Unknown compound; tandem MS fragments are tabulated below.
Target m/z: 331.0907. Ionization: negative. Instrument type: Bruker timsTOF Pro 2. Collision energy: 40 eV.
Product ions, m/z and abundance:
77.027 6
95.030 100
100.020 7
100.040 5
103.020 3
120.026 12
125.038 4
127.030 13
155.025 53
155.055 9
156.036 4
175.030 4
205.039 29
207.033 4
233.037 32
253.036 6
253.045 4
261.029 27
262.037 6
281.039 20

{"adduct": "[M-H]-", "formula": "C17H14F2N2O3", "smiles": "COc1ccc(F)c(C(=O)NCc2cc(C#N)ccc2F)c1OC"}
